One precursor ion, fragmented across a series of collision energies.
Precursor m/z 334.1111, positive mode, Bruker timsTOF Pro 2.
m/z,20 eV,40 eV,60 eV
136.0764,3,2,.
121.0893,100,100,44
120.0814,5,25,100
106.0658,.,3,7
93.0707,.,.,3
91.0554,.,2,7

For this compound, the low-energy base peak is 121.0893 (C8H11N+) and the high-energy base peak is 120.0814 (C8H10N+).
Precursor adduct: [M+H]+. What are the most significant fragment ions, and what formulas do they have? 121.0893 C8H11N+; 120.0814 C8H10N+. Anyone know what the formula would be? C17H19NO4S. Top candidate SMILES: Cc1cccc(N(C)S(=O)(=O)c2ccc(CCC(=O)O)cc2)c1.
